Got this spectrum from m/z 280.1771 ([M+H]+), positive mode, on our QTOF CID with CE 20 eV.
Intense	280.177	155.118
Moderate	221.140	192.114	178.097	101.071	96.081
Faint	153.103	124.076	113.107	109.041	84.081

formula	C13H21N5O2
smiles	CNC(=O)CN1CCC(NC(=O)c2cn(C)cn2)CC1
